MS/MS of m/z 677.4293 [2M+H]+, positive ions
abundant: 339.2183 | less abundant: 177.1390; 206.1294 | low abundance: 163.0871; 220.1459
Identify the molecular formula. C20H26N4O. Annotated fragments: 339.2183 C20H27N4O+, 206.1294 C11H16N3O+, 177.1390 C11H17N2+. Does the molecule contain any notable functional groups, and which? amide, tertiary amine, benzene ring, piperazine, pyrazole. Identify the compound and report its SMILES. CN1CCN(C(=O)Cc2n[nH]c3c2CCCC3)C(c2ccccc2)C1. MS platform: Bruker timsTOF Pro 2. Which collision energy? 40 eV. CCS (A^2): 265.0.
